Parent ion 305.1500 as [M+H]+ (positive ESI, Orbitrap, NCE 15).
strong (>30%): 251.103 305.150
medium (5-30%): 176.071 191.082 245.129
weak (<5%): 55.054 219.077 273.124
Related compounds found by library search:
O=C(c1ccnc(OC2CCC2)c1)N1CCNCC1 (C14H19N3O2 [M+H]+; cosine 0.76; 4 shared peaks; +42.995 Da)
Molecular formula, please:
C16H20N2O4
Which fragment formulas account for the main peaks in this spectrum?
251.103 C12H15N2O4+; 245.129 C14H17N2O2+; 219.077 C11H11N2O3+; 191.082 C10H11N2O2+; 176.071 C10H10NO2+
Putative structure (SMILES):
COC(=O)C1CCCN1C(=O)c1ccnc(OCC2CC2)c1
